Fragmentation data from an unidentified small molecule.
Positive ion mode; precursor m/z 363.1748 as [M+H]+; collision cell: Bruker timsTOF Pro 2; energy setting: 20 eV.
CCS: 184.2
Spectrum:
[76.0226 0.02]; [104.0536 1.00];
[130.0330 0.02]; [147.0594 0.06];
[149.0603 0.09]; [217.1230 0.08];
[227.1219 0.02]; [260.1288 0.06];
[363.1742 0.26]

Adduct [M+H]+ -> M = 363.1748 - 1.0073 = 362.1675 Da
Tolerance 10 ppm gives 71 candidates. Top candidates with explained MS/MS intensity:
C12H26N8OS2 +1.2 ppm, 96%
C19H26N2O3S +3.1 ppm, 100%
C17H23FN6S -3.8 ppm, 94%
Highest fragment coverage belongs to C19H26N2O3S, which deviates by +3.1 ppm and has RDBE 8.
Candidate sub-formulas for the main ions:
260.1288 C15H18NO3+, loss of C4H9NS
217.1230 C14H17O2+, loss of C5H10N2OS
149.0603 C9H9O2+, loss of C10H18N2OS
147.0594 C5H11N2OS+, loss of C14H16O2
104.0536 C4H10NS+, loss of C15H17NO3
Substructure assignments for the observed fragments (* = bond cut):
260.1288 *C(=O)NCC1(c2ccc3c(c2)OCCO3)CCCC1
217.1230 *CC1(c2ccc3c(c2)OCCO3)CCCC1
147.0594 *NC(=O)N1CCSCC1
104.0536 *N1CCSCC1
Identity: N-{[1-(2,3-dihydro-1,4-benzodioxin-6-yl)cyclopentyl]methyl}thiomorpholine-4-carboxamide, C19H26N2O3S, structure C1CCCC1(CNC(=O)N1CCSCC1)c1ccc2c(c1)OCCO2.
